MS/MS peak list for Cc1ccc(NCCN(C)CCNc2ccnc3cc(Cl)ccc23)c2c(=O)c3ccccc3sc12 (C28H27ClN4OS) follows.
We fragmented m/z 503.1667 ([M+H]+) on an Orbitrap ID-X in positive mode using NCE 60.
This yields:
- 30-100%: 205.0529 [C11H10ClN2+]	250.0690 [C16H12NS+]	253.0561	268.0798 [C16H14NOS+]
- 5-30%: 58.0649 [C3H8N+]	164.0261 [C9H7ClN+]	169.0760 [C11H9N2+]	170.0840 [C11H10N2+]	177.0341	252.0483 [C15H10NOS+]	262.1111 [C14H17ClN3+]
- 0-5%: 70.0649 [C4H8N+]	134.9785	137.0054	178.0418	179.0372 [C9H8ClN2+]	226.0690 [C14H12NS+]	254.0638 [C15H12NOS+]	266.0641 [C16H12NOS+]
